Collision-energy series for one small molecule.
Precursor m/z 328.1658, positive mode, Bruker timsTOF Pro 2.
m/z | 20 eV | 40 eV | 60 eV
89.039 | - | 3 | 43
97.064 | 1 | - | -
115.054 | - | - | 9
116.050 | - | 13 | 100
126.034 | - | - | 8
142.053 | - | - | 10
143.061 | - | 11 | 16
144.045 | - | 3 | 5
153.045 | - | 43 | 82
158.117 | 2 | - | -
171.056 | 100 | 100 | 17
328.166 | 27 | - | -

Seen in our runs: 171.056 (C10H7N2O+) tops the low-energy scan, 116.050 (C8H6N+) tops the high-energy scan.
{"adduct": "[M+H]+", "fragments": "171.056 C10H7N2O+; 153.045 C10H5N2+; 143.061 C9H7N2+; 142.053 C9H6N2+; 116.050 C8H6N+; 89.039 C7H5+", "formula": "C18H21N3O3", "smiles": "O=C(c1ccccc1-c1cn[nH]c1)N1CCOC(C2CCCO2)C1"}
